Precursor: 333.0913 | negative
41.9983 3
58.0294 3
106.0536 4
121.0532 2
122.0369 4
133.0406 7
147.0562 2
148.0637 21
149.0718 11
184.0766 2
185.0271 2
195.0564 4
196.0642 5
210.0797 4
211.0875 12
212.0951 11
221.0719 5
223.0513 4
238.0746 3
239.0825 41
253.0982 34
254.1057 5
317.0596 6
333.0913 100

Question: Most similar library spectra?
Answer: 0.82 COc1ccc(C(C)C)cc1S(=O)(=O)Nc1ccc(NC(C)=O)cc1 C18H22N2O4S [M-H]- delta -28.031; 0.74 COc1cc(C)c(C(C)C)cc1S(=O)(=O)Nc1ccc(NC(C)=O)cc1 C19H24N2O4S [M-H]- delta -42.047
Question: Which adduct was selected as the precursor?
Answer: [M-H]-
Question: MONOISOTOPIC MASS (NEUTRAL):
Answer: 334.0987
Question: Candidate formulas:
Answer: C19H15ClN4 (+0.2 ppm), C16H18N2O4S (-0.5 ppm), C13H22ClF3O2S (+1.4 ppm), C9H21ClFN4O4P (+3.8 ppm), C17H14N6S (-4.5 ppm); 46 CHNOPSFCl formulas within 5 ppm
Question: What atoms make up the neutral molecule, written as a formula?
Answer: C16H18N2O4S
Question: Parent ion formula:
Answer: C16H17N2O4S-
Question: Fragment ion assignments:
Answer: 149.0718 C8H9N2O-; 148.0637 C8H8N2O-; 133.0406 C7H5N2O-
Question: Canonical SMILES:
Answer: c1(OC)ccc(C)cc1S(=O)(=O)Nc1ccc(NC(C)=O)cc1
Question: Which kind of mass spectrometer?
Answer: Orbitrap ID-X, MSn scans merged into one pseudo-MS2
Question: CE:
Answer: merged NCE 20/40/45/60
